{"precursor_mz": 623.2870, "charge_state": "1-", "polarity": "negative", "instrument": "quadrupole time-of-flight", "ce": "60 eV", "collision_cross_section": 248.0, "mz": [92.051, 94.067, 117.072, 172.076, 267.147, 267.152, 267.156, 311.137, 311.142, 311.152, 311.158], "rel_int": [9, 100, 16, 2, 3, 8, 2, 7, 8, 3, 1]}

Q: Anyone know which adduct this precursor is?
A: [2M-H]-
Q: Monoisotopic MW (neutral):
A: 312.1474
Q: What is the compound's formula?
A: C18H20N2O3
Q: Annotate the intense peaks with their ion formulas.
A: 267.152 C17H19N2O-, 117.072 C9H9-, 94.067 C6H8N-, 92.051 C6H6N-
Q: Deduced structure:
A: C1CCCC1(C#N)C(=O)N1CC(C(=O)O)C(c2ccccc2)C1
